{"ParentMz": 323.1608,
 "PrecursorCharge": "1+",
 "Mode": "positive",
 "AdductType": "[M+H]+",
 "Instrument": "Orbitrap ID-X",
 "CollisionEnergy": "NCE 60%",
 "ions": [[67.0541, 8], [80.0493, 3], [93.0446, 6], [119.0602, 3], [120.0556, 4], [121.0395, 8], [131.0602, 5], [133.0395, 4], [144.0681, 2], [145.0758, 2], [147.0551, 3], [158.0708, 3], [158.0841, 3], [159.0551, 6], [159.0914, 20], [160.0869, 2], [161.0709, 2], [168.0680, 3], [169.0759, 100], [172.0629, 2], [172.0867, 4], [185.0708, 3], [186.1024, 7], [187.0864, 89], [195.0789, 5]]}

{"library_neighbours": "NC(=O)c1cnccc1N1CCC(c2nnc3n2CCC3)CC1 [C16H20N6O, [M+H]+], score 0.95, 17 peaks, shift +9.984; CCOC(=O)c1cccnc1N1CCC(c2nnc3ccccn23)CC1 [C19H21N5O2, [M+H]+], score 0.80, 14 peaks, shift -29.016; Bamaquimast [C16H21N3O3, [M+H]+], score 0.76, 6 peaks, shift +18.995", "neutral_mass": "322.1542", "formula": "C17H18N6O", "smiles": "NC(=O)c1cnccc1N1CCC(c2nnc3ccccn23)CC1"}
